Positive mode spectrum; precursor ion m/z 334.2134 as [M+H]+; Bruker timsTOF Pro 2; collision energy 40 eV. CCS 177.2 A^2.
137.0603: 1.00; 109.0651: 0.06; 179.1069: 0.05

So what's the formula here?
C18H27N3O3
Proper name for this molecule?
(3aR,7aS)-5-{[4-methoxy-2-(propan-2-yloxy)phenyl]methyl}-1-methyl-octahydro-1H-imidazo[4,5-c]pyridin-2-one
Putative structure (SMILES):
COc1ccc(CN2CCC3C(C2)NC(=O)N3C)c(OC(C)C)c1
